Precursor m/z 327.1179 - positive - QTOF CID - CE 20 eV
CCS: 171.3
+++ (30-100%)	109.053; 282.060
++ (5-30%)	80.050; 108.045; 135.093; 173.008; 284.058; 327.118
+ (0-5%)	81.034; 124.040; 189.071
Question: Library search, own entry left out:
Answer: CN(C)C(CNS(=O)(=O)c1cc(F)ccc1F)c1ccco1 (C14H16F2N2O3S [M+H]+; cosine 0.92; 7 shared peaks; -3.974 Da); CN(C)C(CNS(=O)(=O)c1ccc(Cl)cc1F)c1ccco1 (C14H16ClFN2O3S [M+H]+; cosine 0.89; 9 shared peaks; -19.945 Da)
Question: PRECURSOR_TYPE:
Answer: [M+H]+
Question: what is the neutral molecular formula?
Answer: C15H19FN2O3S
Question: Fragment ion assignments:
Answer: 282.060 C13H13FNO3S+; 173.008 C7H6FO2S+; 80.050 C5H6N+
Question: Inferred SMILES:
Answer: Cc1ccc(F)c(S(=O)(=O)NCC(c2ccco2)N(C)C)c1
